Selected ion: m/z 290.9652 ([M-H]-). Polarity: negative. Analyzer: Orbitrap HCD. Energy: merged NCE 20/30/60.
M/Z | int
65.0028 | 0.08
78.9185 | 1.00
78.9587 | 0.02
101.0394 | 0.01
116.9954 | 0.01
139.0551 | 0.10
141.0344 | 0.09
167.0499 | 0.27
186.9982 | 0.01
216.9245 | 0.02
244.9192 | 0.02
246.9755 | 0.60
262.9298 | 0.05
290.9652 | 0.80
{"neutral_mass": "291.9735", "formula": "C13H9BrO3", "fragments": "246.9755 C12H8BrO-, 167.0499 C12H7O-, 139.0551 C11H7-, 78.9185 Br-", "neutral_losses": "CO2 (carbon dioxide) to 246.9755", "diagnostic_ions": "78.9185 = bromide", "smiles": "O=C(O)c1cc(-c2ccccc2)cc(Br)c1O", "name": "3-Bromo-5-phenylsalicylic acid"}
